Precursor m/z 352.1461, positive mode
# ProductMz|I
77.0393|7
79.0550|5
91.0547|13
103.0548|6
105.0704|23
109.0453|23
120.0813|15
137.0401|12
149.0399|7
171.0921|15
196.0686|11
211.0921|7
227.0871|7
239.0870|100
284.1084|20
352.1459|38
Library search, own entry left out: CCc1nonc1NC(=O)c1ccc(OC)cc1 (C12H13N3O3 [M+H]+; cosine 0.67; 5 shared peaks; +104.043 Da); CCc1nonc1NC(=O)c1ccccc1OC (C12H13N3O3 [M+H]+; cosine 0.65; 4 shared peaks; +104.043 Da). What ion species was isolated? [M+H]+. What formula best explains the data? C20H18FN3O2. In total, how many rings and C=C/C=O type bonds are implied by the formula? 13. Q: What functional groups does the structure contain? amide; benzene ring; pyrazole; aryl fluoride. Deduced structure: O=C(NCc1cccc(Cn2cccn2)c1)C1Cc2cc(F)ccc2O1. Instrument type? Bruker timsTOF Pro 2. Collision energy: stepped 20/40/60 eV. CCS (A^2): 180.3.
